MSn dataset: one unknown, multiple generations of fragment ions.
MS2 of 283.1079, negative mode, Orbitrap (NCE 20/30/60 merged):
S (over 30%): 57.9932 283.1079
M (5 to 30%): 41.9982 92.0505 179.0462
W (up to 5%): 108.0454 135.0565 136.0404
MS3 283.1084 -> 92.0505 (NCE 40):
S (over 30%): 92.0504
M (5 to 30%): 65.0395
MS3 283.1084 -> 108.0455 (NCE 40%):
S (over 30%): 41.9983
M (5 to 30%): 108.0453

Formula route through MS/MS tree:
C16H15N2O3- -(C10H9NO3)-> C6H6N-
C16H15N2O3- -(C10H9NO2)-> C6H6NO-
adduct	[M-H]-
formula	C16H16N2O3
class	Benzoic acids and derivatives
smiles	O=C(NO)c1cccc(C(=O)NCCc2ccccc2)c1
